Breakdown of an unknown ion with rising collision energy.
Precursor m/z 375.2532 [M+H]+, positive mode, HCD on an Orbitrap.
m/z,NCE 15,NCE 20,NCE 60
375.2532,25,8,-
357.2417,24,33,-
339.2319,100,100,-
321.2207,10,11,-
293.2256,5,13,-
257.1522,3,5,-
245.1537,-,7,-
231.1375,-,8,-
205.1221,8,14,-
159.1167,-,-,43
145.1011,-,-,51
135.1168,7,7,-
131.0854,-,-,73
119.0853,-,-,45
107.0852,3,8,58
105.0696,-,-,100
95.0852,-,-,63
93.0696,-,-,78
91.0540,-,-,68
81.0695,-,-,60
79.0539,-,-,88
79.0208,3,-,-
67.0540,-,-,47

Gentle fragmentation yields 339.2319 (C23H31O2+) as the main ion, while stronger fragmentation makes 105.0696 (C8H9+) the main ion.
Question: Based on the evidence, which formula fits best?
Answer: C23H34O4
Question: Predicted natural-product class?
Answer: Terpenoids / Steroids / Cardenolides
Question: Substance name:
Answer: Uzarigenin
Question: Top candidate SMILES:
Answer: CC12CCC(O)CC1CCC1C2CCC2(C)C(C3=CC(=O)OC3)CCC12O
Question: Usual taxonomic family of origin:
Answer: Apocynaceae
